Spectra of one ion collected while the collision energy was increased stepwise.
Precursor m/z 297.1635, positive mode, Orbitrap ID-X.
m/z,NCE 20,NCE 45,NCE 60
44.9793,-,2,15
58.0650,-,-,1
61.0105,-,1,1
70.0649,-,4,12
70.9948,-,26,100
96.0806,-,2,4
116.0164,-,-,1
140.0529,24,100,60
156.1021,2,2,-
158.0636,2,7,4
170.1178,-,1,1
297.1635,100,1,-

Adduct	[M+H]+
Fragments	140.0529 C7H10NS+, 70.0649 C4H8N+
Formula	C15H24N2O2S
Name	3-(1-{[2-(propan-2-yl)-1,3-thiazol-4-yl]methyl}piperidin-3-yl)propanoic acid
Smiles	C(CC1CCCN(Cc2csc(C(C)C)n2)C1)C(=O)O
